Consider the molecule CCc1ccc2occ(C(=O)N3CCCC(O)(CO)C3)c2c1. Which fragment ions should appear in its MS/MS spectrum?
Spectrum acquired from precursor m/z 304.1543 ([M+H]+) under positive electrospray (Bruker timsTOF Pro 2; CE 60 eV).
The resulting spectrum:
[173.0601, 999] = C11H9O2+;
[158.0369, 155] = C10H6O2+;
[145.0652, 22] = C10H9O+;
[130.0415, 637] = C9H6O+;
[127.0547, 28] = C10H7+;
[117.0701, 162] = C9H9+;
[115.0544, 601] = C9H7+;
[102.0469, 242] = C8H6+;
[91.0546, 336] = C7H7+
Ion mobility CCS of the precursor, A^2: 172.5
